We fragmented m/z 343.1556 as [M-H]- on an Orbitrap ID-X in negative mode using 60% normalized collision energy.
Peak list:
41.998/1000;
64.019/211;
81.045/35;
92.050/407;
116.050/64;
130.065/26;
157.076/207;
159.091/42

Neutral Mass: 344.1637
Precursor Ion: C21H19N4O-
Fragments: 157.076 C10H9N2-; 64.019 C4H2N-; 41.998 CNO-
Diagnostic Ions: 41.998 = cyanate
Formula: C21H20N4O
Rdbe: 14
Groups: amide; benzene ring; indole; pyrazole
Smiles: Cc1cnn(-c2ccccc2)c1C(=O)NCCc1c[nH]c2ccccc12
Name: N-[2-(1H-indol-3-yl)ethyl]-4-methyl-1-phenyl-1H-pyrazole-5-carboxamide
